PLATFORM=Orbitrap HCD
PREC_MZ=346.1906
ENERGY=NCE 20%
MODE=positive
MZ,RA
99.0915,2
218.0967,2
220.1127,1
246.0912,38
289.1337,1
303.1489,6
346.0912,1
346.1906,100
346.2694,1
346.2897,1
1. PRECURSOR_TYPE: [M+H]+
2. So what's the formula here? C22H23N3O
3. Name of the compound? 2-(3-methylphenyl)-4-[(4-methyl-1-piperazinyl)carbonyl]quinoline
4. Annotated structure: Cc1cccc(-c2cc(C(=O)N3CCN(C)CC3)c3ccccc3n2)c1
